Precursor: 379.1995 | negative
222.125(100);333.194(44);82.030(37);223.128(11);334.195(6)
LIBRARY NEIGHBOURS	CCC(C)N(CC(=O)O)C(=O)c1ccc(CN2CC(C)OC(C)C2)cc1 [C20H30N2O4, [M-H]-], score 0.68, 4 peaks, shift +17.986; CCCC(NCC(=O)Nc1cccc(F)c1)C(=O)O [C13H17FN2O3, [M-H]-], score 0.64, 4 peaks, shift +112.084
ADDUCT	[M+HCOO]-
CANDIDATE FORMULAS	C17H26N4O3 (+2.4 ppm), C12H27ClN8O (+5.0 ppm), C15H23FN8 (-5.0 ppm), C16H30O7 (+6.4 ppm); 20 CHNOPSFCl formulas within 10 ppm
FORMULA	C17H26N4O3
FRAGMENTS	333.194 C17H25N4O3-; 222.125 C11H16N3O2-; 82.030 C4H4NO-
NEUTRAL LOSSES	CH2O2 (formic acid from the adduct) to 333.194
GROUPS	amide; urea; piperidine
SMILES	Cc1cc(CNC(=O)C2CCCN(C(=O)NC3CCCC3)C2)no1
INSTRUMENT	Bruker timsTOF Pro 2
COLLISION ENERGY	stepped 20/40/60 eV
CCS	192.6
